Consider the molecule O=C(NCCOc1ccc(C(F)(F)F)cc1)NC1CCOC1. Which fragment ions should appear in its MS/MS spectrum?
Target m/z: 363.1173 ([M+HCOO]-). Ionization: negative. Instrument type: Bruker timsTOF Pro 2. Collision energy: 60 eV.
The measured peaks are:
121.0097:21[C7H2FO-] 141.0167:21 161.0216:100[C7H4F3O-]
CCS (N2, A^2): 185.2
